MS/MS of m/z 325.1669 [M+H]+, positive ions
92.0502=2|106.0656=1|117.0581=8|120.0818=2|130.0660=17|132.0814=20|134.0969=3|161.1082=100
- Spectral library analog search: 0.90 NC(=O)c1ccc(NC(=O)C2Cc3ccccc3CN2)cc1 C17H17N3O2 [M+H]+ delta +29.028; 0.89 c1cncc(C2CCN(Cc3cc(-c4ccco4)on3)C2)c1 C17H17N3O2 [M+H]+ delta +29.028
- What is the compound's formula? C18H20N4O2
- Precursor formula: C18H21N4O2+
- Determine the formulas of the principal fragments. 161.1082 C10H13N2+, 132.0814 C9H10N+, 130.0660 C9H8N+
- Name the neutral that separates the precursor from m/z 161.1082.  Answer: C8H8N2O2
- Structural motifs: tertiary amine, pyridine, pyrrolidine, furan
- Compound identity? 3-(1-{[5-(2,5-dimethylfuran-3-yl)-1,3,4-oxadiazol-2-yl]methyl}pyrrolidin-3-yl)pyridine
- Propose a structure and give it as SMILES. c1ncccc1C1CCN(Cc2nnc(-c3cc(C)oc3C)o2)C1
- Which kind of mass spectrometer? Bruker timsTOF Pro 2
- Collision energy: 40 eV
- Collision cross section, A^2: 186.8
